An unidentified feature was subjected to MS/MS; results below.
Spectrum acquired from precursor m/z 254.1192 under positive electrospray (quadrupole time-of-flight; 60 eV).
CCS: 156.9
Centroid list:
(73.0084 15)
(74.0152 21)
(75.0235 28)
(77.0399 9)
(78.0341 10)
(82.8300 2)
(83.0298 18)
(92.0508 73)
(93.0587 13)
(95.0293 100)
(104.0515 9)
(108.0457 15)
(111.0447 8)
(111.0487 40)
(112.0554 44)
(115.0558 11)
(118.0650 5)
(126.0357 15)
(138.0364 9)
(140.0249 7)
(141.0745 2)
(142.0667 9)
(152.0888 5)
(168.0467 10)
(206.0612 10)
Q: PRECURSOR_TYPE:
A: [M+H]+
Q: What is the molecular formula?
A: C13H16FNO3
Q: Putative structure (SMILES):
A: CCC(CC)C(=O)Nc1ccc(C(=O)O)cc1F
